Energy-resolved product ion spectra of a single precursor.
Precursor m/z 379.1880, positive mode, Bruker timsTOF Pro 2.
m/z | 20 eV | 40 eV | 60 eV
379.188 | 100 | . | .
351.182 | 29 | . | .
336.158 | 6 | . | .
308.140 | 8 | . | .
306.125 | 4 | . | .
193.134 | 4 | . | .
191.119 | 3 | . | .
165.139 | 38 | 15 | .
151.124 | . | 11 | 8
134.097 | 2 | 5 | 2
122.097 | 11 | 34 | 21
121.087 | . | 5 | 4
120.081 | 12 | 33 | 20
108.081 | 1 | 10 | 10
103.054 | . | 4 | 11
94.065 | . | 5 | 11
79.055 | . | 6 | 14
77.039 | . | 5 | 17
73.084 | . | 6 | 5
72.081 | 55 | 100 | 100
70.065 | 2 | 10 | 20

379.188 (C20H23N6O2+) is most intense at low collision energy but is overtaken by 72.081 (C4H10N+) at high collision energy.
What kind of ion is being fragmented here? [M+H]+. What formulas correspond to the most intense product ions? 77.039 C6H5+, 72.081 C4H10N+, 70.065 C4H8N+. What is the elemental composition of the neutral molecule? C20H22N6O2. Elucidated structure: CN(C)CCn1nnc2c1CC(c1nc(-c3cc4ccccc4o3)no1)CC2.
